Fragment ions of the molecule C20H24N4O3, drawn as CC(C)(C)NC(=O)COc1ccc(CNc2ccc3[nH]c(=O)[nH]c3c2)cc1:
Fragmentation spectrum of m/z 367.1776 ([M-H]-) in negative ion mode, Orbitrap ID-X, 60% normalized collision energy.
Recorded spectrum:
- dominant [over 30%]: 147.0427
- intermediate [5 to 30%]: 148.0505 119.0492
- minor [up to 5%]: 41.9980 [CNO-]
